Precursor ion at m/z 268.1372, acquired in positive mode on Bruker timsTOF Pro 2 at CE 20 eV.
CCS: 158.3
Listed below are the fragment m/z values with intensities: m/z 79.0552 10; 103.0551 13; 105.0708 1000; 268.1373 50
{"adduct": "[M+H]+", "formula": "C14H21NO2S", "smiles": "C(C)N(Cc1ccccc1C)C1CCS(=O)(=O)C1"}
